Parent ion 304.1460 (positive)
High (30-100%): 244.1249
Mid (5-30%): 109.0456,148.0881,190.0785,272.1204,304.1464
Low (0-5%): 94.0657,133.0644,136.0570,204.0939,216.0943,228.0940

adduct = [M+H]+
formula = C16H18FN3O2
precursor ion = C16H19FN3O2+
smiles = COC(=O)C1CCc2nnc(Cc3ccccc3F)n2CC1
instrument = Bruker timsTOF Pro 2
collision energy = 40 eV
ccs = 168.0
